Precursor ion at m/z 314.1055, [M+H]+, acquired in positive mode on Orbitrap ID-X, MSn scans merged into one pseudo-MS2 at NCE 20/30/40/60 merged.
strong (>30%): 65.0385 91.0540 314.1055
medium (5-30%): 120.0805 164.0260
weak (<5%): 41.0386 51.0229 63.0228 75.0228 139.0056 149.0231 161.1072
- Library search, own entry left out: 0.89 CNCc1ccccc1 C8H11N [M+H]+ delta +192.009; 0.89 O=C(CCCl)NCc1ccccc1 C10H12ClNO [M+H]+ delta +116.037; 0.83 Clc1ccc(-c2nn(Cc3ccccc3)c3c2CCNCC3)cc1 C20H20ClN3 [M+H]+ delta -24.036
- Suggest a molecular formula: C17H16ClN3O
- MS2 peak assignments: 161.1072 C10H13N2+, 120.0805 C8H10N+, 91.0540 C7H7+
- Are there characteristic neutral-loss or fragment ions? 91.0540 = benzyl/tropylium
- Top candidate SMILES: N#CCCN(Cc1ccccc1)C(=O)Nc1ccc(Cl)cc1
